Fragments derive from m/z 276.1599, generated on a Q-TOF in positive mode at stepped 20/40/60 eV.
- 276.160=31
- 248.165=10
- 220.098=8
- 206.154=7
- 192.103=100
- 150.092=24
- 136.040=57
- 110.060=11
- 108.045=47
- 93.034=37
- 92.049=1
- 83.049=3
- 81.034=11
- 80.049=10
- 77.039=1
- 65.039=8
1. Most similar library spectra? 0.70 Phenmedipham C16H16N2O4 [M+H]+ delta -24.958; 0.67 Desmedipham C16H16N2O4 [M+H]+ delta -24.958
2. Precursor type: [M+H-H2O]+
3. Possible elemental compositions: C9H23N7O2S (-0.7 ppm), C16H23NO4 (+1.6 ppm), C9H20F5N5 (-2.4 ppm), C17H19N5 (-2.9 ppm), C9H20FN7O3 (+6.9 ppm); 15 CHNOPSFCl formulas within 10 ppm
4. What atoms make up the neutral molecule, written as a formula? C16H23NO4
5. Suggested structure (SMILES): CCC(C)Oc1cccc(NC(=O)CC(C)(C)C(=O)O)c1
6. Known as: 3-{[3-(butan-2-yloxy)phenyl]carbamoyl}-2,2-dimethylpropanoic acid
